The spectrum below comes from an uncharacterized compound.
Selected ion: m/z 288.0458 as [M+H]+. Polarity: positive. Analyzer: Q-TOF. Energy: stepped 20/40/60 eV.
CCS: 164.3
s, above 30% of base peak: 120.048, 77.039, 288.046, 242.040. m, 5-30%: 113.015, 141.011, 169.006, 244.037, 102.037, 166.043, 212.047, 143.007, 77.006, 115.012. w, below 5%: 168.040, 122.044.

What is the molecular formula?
C12H14ClNO3S
Q: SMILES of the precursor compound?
O=C(O)C(c1cccc(Cl)c1)N1CCS(=O)CC1
